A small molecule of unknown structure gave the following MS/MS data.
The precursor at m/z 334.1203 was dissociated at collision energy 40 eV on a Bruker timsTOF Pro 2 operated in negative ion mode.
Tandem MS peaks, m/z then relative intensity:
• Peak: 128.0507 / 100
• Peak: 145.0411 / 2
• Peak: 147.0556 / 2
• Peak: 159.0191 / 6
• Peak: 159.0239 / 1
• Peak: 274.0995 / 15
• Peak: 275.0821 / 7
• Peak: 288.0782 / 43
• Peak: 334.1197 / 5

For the [M-H]- case the neutral comes to 334.1203 + 1.0073 = 335.1276 Da.
At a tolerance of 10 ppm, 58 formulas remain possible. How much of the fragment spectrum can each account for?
C10H19FN7O3P +1.4 ppm, 100%
C19H17N3O3 +1.7 ppm, 100%
C9H15F2N9O3 +2.9 ppm, 100%
C9H18FN9O2S -3.7 ppm, 100%
C12H14FN9O2 +6.3 ppm, 100%
Fragment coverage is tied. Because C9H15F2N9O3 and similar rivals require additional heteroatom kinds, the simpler C19H17N3O3 is chosen (+1.7 ppm; RDBE 13).
Main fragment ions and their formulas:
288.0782 C17H10N3O2-, loss of C2H6O
275.0821 C17H11N2O2-, loss of C2H5NO
274.0995 C17H12N3O-, loss of C2H4O2
128.0507 C9H6N-, loss of C10H10N2O3
Bond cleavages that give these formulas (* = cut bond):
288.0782 *C(=O)N(*)c1ccc(NC(=O)c2cccc3ncccc23)cc1
274.0995 *N(C)c1ccc(NC(=O)c2cccc3ncccc23)cc1
128.0507 *c1cccc2ncccc12
Confirmed: COC(=O)N(C)c1ccc(NC(=O)c2cccc3ncccc23)cc1 (C19H17N3O3).
